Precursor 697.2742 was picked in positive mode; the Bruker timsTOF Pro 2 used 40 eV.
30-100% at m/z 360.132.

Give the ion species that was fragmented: [2M+Na]+. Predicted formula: C19H19N3O3. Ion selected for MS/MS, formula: C38H38N6NaO6+. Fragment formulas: 360.132 C19H19N3NaO3+.
